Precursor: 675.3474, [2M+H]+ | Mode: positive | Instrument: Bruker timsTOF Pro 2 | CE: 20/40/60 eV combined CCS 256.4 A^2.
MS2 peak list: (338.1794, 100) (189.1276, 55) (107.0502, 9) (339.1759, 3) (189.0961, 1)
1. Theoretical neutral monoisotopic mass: 337.1712
2. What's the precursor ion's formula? C36H55N2O6S2+
3. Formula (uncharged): C18H27NO3S
4. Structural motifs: sulfone; secondary amine; benzene ring
5. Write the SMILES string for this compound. O=S1(=O)CCCC(NCc2cccc(OC3CCCCC3)c2)C1
6. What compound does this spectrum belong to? 3-({[3-(cyclohexyloxy)phenyl]methyl}amino)-1lambda6-thiane-1,1-dione
